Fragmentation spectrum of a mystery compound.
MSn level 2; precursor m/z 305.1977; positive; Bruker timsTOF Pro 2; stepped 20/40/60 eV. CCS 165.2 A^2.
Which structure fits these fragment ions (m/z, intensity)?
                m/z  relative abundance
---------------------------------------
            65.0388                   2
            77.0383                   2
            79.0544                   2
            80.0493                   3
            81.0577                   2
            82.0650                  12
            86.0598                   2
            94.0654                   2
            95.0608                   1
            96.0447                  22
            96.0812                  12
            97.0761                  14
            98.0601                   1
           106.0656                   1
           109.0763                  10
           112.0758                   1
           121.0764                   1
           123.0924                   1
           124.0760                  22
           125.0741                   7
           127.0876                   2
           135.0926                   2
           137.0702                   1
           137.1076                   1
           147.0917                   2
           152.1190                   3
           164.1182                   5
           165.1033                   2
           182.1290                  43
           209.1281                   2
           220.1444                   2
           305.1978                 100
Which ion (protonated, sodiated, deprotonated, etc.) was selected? [M+H]+. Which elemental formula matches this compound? C16H24N4O2. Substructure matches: secondary amine; pyrazole. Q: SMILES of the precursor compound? CCc1noc(C)c1CNC1CCOC1c1cnn(C)c1C.
